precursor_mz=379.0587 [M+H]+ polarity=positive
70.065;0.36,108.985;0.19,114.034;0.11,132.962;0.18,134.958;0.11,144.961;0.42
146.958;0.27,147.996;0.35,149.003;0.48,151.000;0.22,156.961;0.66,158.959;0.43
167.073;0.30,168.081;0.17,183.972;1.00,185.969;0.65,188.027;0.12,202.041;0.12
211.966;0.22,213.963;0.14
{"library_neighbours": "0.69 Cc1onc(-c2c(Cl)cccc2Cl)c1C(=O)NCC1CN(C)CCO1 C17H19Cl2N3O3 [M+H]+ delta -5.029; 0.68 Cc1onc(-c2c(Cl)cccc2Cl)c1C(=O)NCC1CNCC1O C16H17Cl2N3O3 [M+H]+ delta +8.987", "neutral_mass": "378.0511", "candidate_formulas": "C14H12Cl2N8O (+0.8 ppm), C14H8F2N6O5 (-2.6 ppm), C15H12FN4O5P (-4.0 ppm), C11H17F3N2O5S2 (-4.4 ppm), C14H8F6N4O2 (-9.8 ppm); 196 CHNOPSFCl formulas within 10 ppm", "formula": "C14H12Cl2N8O", "fragments": "144.961 C6H3Cl2+, 108.985 C6H2Cl+, 70.065 C4H8N+", "diagnostic_ions": "70.065 = pyrrolinium (proline/pyrrolidine immonium)", "groups": "amide, benzene ring, pyrrolidine, aryl chloride", "smiles": "O=C(c1cnnn1-c1cccc(Cl)c1Cl)N1CCCC1c1nnn[nH]1", "name": "5-{1-[1-(2,3-dichlorophenyl)-1H-1,2,3-triazole-5-carbonyl]pyrrolidin-2-yl}-1H-1,2,3,4-tetrazole", "instrument": "Bruker timsTOF Pro 2", "collision_energy": "60 eV", "ccs": "179.7"}
